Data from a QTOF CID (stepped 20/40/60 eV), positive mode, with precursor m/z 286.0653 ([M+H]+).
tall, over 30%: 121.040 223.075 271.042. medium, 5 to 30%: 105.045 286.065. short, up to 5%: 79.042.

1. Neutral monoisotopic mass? 285.0572
2. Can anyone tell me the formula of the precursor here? C14H12N3O2S+
3. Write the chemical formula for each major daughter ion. 271.042 C13H9N3O2S+, 223.075 C13H9N3O+
4. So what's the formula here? C14H11N3O2S
5. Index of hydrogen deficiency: 11
6. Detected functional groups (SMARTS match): benzene ring, pyridine
7. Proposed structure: CS(=O)c1ccc(-c2nc(-c3ccncc3)no2)cc1
8. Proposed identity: 4-[5-(4-methanesulfinylphenyl)-1,2,4-oxadiazol-3-yl]pyridine
